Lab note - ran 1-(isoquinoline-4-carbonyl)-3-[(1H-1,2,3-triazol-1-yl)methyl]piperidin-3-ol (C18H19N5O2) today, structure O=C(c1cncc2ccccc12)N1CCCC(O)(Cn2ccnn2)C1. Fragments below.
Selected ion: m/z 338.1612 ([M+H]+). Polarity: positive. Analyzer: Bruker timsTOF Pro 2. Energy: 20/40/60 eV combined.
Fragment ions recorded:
# ProductMz	int %
77.0385	3.1
96.0812	2.7
101.0389	6.9
128.0500	100.0
156.0449	74.1
239.1183	3.9
338.1619	51.8
CCS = 172.2
